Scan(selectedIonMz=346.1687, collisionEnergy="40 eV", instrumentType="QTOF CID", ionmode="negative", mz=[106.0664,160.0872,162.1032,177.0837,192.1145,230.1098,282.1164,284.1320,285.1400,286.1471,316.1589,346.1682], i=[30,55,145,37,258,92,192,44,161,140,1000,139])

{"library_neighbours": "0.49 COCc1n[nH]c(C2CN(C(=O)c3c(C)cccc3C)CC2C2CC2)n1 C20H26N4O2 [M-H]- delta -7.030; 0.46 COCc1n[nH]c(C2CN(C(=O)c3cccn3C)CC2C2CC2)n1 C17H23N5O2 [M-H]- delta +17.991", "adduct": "[M-H]-", "candidate_formulas": "C9H24ClF2N9O (-0.2 ppm), C17H22FN5O2 (+0.6 ppm), C17H25N5OS (-5.8 ppm), C17H31ClNO2P (-6.1 ppm); 37 CHNOPSFCl formulas within 10 ppm", "formula": "C17H22FN5O2", "smiles": "C1C(C2CC2)C(c2nc(COC)n[nH]2)CN1c1cc(CO)c(F)cn1"}
